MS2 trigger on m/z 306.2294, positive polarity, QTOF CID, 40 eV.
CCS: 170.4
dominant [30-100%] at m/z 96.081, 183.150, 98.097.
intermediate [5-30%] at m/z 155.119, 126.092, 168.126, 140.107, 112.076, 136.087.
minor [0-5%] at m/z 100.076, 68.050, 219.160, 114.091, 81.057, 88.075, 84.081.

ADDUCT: [M+H]+
NEUTRAL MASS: 305.2216
PRECURSOR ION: C16H28N5O+
FORMULA: C16H27N5O
RDBE: 6
SMILES: CC1C(N2CCOCC2)CCN1Cc1nnc2n1CCCC2
